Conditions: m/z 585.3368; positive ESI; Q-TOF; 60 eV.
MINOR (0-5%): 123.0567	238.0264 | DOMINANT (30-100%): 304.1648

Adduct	[2M+Na]+
Neutral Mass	281.1739
Formula	C14H23N3O3
Rdbe	5
Smiles	COCC1CN(C(=O)Cc2ccn(C)n2)CC(C)(C)O1
